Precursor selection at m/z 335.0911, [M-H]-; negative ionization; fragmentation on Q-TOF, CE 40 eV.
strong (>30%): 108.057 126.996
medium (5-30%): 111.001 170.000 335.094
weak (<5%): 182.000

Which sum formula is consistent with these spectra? C15H17ClN4O3. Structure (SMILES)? COc1ccc(Cl)cc1C(=O)NCC1CCOC1c1ncn[nH]1.
